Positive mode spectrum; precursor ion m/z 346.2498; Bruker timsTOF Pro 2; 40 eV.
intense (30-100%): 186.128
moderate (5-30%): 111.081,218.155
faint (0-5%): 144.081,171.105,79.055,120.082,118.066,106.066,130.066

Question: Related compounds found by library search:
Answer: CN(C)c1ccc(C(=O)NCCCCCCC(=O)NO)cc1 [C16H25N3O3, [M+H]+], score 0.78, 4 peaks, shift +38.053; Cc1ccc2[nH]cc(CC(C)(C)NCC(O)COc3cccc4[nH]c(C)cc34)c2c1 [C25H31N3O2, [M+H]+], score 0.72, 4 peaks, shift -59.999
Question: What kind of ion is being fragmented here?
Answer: [M+H]+
Question: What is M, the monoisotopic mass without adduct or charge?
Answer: 345.2416
Question: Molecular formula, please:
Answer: C20H31N3O2
Question: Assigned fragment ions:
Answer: 218.155 C14H20NO+, 186.128 C13H16N+, 144.081 C10H10N+, 111.081 C7H11O+
Question: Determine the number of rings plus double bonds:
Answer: 7
Question: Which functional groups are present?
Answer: amide, methoxy, tertiary amine, aniline nitrogen, benzene ring, piperidine
Question: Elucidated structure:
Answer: COC1CCC(Nc2ccccc2CN2CCCC(C(N)=O)C2)CC1
